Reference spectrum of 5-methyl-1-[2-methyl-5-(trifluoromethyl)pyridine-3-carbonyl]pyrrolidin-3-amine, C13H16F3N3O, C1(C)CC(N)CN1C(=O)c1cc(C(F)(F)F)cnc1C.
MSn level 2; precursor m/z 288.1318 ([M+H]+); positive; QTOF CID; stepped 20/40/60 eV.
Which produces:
288.133  1000
246.086  77
190.048  284
188.033  470
162.053  35
160.038  572
140.031  220
133.026  35
120.025  26
113.020  61
99.092  92
91.042  77
84.081  22
82.066  53
CCS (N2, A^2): 163.0
